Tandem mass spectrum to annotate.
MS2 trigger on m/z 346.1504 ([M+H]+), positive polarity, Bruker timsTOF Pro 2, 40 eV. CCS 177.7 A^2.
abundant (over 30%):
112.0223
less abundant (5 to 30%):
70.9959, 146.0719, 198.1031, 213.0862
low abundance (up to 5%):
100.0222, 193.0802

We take [M+H]+, so the intact neutral weighs 346.1504 - 1.0073 = 345.1431 Da.
How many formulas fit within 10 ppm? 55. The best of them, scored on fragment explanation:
C11H20ClN9O2 +0.8 ppm, 92%
C10H20N9O3P +1.3 ppm, 92%
C11H19F4N5O3 +2.1 ppm, 87%
C17H20FN5S +2.3 ppm, 100%
C17H15N9 -5.6 ppm, 92%
No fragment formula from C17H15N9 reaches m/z 100.0222, yet C17H20FN5S explains it as C4H6NS+.
Chosen: C17H20FN5S. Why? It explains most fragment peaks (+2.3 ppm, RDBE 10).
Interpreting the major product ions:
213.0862 C10H14FN2S+, loss of C7H7N3
198.1031 C12H12N3+, loss of C5H9FN2S
193.0802 C10H13N2S+, loss of C7H8FN3
146.0719 C8H8N3+, loss of C9H13FN2S
112.0223 C5H6NS+, loss of C12H15FN4
Solution: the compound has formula C17H20FN5S and SMILES Cc1nc(CN2CC(F)CC2CN(C)c2ccc(C#N)cn2)cs1.
